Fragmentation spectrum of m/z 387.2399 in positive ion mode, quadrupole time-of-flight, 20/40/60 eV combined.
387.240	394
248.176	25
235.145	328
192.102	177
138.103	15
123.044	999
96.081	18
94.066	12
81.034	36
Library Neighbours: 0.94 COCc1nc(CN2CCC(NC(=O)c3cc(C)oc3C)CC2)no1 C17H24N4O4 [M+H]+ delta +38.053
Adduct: [M+H]+
Neutral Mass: 386.2318
Candidate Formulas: C18H31FN4O4 (-0.8 ppm), C21H30N4O3 (+2.2 ppm), C21H38O2S2 (+3.4 ppm), C17H34F3N2O2P (+4.2 ppm), C20H35ClF4 (-9.6 ppm); 51 CHNOPSFCl formulas within 10 ppm
Formula: C21H30N4O3
Fragments: 235.145 C13H19N2O2+, 192.102 C11H14NO2+, 123.044 C7H7O2+, 81.034 C5H5O+
Name: N-{1-[(5-cyclohexyl-1,2,4-oxadiazol-3-yl)methyl]piperidin-4-yl}-2,5-dimethylfuran-3-carboxamide
Smiles: Cc1cc(C(=O)NC2CCN(Cc3noc(C4CCCCC4)n3)CC2)c(C)o1
